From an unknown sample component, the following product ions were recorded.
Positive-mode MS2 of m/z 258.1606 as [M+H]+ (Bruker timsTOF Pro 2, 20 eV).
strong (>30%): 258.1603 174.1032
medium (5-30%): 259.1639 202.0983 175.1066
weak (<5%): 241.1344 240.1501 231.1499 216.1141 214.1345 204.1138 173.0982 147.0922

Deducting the [M+H]+ adduct from the precursor gives 258.1606 - 1.0073 = 257.1533 Da.
Neutral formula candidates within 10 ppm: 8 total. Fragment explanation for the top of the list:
C7H21ClFN7 +0.9 ppm, 8%
C15H19N3O +2.0 ppm, 86%
C12H20FN3O2 -2.5 ppm, 9%
C10H19F4N3 +7.1 ppm, 3%
C8H16FN9 +8.0 ppm, 72%
Only C15H19N3O explains m/z 240.1501, assigning it to C15H18N3+; C8H16FN9 does not.
Selected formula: C15H19N3O (error +2.0 ppm, RDBE 8).
Fragment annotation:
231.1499 C14H19N2O+, loss of hydrogen cyanide (CHN)
214.1345 C13H16N3+, loss of C2H4O
202.0983 C11H12N3O+, loss of C4H8
174.1032 C10H12N3+, loss of C5H8O
Proposed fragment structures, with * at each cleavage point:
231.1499 *c1c(C)cc(C)nc1N1CCOC(C2CC2)C1
214.1345 *C(CN(*)c1nc(C)cc(C)c1C#N)C1CC1
Assigned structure Cc1cc(C)c(C#N)c(N2CCOC(C3CC3)C2)n1; molecular formula C15H19N3O.
